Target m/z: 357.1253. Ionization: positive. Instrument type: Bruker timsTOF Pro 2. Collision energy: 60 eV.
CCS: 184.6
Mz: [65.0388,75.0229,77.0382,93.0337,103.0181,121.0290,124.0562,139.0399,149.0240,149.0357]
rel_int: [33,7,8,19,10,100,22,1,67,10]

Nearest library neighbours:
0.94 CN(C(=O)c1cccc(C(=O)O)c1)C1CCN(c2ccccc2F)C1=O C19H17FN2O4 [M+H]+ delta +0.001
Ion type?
[M+H]+
Candidate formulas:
C19H17FN2O4 (+2.2 ppm), C11H16N8O6 (-3.5 ppm), C14H17F5N2O3 (+5.9 ppm), C20H18F2N2S (+6.0 ppm), C14H26ClO6P (+6.9 ppm); 100 CHNOPSFCl formulas within 10 ppm
Empirical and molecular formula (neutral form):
C19H17FN2O4
Fragment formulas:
124.0562 C7H7FN+; 103.0181 C7H3O+; 93.0337 C6H5O+
Report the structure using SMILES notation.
CN(C(=O)c1ccc(C(=O)O)cc1)C1CCN(c2ccccc2F)C1=O
